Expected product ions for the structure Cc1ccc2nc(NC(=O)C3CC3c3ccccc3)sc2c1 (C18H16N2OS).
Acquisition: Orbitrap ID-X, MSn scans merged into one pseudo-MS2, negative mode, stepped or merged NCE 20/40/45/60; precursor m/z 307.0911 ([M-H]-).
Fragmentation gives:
117.0708;8 C9H9-
136.0226;26 C7H6NS-
162.0257;5 C8H6N2S-
163.0335;100 C8H7N2S-
307.0921;56 C18H15N2OS-
